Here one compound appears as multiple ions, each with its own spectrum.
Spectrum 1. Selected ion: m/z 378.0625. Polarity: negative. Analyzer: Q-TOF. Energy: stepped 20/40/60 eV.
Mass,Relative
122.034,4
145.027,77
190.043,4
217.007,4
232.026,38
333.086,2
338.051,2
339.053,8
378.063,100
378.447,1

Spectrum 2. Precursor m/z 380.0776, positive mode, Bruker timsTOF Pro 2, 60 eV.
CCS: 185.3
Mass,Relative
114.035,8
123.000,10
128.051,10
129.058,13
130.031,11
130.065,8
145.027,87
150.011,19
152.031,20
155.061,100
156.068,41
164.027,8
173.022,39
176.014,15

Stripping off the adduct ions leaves 379.0698 from 378.0625 as [M-H]-, 379.0703 from 380.0776 as [M+H]+.
Q: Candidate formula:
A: C18H13ClF3N3O
Q: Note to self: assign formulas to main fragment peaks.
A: from the [M-H]- precursor, 232.026 C11H7ClN3O-, 145.027 C7H4F3-, 122.034 C5H4N3O-
Q: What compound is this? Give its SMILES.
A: Cc1cc(NC(=O)c2ccccc2C(F)(F)F)nn1-c1ccc(Cl)cc1
